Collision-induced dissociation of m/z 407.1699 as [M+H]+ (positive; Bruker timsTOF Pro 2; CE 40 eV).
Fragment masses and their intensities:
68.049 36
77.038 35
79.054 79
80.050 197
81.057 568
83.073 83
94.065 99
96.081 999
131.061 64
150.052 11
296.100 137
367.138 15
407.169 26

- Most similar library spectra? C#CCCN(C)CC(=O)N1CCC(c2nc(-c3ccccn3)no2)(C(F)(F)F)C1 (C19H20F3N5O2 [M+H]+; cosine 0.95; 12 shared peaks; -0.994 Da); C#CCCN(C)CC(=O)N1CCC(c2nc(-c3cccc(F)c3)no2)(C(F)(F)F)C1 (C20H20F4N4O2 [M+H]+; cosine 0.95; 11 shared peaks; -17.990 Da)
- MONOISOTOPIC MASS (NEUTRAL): 406.1617
- Formula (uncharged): C20H21F3N4O2
- Assign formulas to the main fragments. 296.100 C14H13F3N3O+; 131.061 C8H7N2+; 96.081 C6H10N+; 94.065 C6H8N+; 83.073 C5H9N+; 80.050 C5H6N+; 79.054 C6H7+; 68.049 C4H6N+
- Assigned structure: C(=O)(CN(C)CCC#C)N1CCC(c2nc(-c3ccccc3)no2)(C(F)(F)F)C1
